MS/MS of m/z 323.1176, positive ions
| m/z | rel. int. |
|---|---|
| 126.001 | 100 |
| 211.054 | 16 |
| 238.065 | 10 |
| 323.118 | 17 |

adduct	[M+H]+
formula	C14H18N4O3S
fragments	211.054 C9H11N2O2S+, 126.001 C5H4NOS+
smiles	Cc1ncsc1C(=O)N1CCOCC1c1nnc(C(C)C)o1
name	4-(4-methyl-1,3-thiazole-5-carbonyl)-3-[5-(propan-2-yl)-1,3,4-oxadiazol-2-yl]morpholine
instrument	Bruker timsTOF Pro 2
collision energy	20 eV
ccs	173.6
